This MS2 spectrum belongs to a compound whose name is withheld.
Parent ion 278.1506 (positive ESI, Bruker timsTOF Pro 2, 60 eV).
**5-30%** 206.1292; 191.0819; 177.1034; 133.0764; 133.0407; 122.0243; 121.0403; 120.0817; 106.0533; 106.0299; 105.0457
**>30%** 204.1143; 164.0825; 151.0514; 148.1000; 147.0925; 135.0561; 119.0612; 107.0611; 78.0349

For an [M+H]+ ion, the uncharged species has mass 278.1506 - 1.0073 = 277.1433 Da.
10 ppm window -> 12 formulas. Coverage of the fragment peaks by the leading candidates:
C14H19N3O3 +2.5 ppm, 100%
C8H20N7O2P +6.2 ppm, 51%
C12H16FN7 -6.5 ppm, 71%
C14H19F4N -7.4 ppm, 26%
With C14H19N3O3, the peak at m/z 135.0561 becomes C7H7N2O+; with C12H16FN7 it stays unassigned.
Highest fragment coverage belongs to C14H19N3O3, which deviates by +2.5 ppm and has RDBE 7.
The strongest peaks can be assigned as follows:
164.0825 C8H10N3O+, loss of C6H10O2
148.1000 C9H12N2+, loss of C5H8NO3
147.0925 C9H11N2+, loss of C5H9NO3
135.0561 C7H7N2O+, loss of C7H13NO2
119.0612 C7H7N2+, loss of C7H13NO3
Product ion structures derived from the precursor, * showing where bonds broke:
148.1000 *c1ccc(N2CCCC2)nc1
147.0925 *c1ccc(N2CCCC2)nc1
135.0561 *c1ccc(C(=O)N(*)C)cn1
Hit: 2-{N-methyl-1-[6-(pyrrolidin-1-yl)pyridin-3-yl]formamido}propanoic acid, C14H19N3O3, CC(C(=O)O)N(C)C(=O)c1ccc(N2CCCC2)nc1
